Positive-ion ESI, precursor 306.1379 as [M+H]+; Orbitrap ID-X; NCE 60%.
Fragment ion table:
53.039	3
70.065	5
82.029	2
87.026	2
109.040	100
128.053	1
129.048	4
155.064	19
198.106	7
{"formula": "C14H19N5OS", "fragments": "198.106 C9H16N3S+; 155.064 C7H11N2S+; 109.040 C5H5N2O+", "smiles": "Cc1nc(N2CCN(C(=O)c3cn[nH]c3C)CC2)sc1C"}
